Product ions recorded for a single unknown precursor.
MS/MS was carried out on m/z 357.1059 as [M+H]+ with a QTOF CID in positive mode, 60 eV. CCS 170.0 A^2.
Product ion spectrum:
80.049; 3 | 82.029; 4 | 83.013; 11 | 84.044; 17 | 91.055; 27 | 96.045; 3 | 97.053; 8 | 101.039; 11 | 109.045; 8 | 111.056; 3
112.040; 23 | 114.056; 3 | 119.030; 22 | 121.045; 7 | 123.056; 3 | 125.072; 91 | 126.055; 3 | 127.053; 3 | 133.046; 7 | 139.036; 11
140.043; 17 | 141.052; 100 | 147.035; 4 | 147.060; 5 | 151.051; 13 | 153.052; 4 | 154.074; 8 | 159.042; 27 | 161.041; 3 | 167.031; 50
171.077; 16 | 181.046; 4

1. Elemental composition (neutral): C16H15F3N2O4
2. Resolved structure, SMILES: Cn1c(COC(=O)Cc2cccc(C(F)(F)F)c2)cc(=O)n(C)c1=O
